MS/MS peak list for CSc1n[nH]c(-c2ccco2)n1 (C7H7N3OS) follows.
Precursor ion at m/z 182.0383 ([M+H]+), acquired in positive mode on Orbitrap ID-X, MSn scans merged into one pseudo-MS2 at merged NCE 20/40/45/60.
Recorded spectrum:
43.029 ... 5;
46.995 ... 4 [CH3S+];
52.018 ... 3;
62.006 ... 5;
67.041 ... 5;
73.993 ... 3;
74.006 ... 5;
81.045 ... 4;
89.017 ... 10;
94.029 ... 57;
108.032 ... 3;
138.012 ... 3 [C5H4N3S+];
139.020 ... 2 [C5H5N3S+];
154.043 ... 5 [C6H8N3S+];
167.015 ... 22 [C6H5N3OS+];
182.038 ... 100 [C7H8N3OS+]
